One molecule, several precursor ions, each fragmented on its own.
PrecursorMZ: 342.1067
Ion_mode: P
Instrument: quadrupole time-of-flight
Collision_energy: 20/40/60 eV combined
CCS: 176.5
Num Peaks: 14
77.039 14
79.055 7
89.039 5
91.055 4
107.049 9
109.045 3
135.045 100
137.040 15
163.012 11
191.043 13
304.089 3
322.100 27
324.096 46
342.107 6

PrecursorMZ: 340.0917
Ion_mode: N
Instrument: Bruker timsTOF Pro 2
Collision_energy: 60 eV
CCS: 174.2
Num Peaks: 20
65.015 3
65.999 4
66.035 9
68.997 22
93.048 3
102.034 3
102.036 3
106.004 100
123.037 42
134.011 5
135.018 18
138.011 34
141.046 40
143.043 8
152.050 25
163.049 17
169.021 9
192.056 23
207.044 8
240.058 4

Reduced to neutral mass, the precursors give 341.0994 from 342.1067 as [M+H]+, 341.0990 from 340.0917 as [M-H]-.
{"formula": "C15H14F3N3O3", "fragments": "from the [M+H]+ precursor, 324.096 C15H13F3N3O2+, 322.100 C15H14F2N3O3+, 191.043 C7H6F3N2O+, 135.045 C8H7O2+, 77.039 C6H5+", "name": "3-({[1-ethyl-5-(trifluoromethyl)-1H-pyrazol-4-yl]formamido}methyl)benzoic acid", "smiles": "n1(CC)ncc(C(=O)NCc2cccc(C(=O)O)c2)c1C(F)(F)F"}
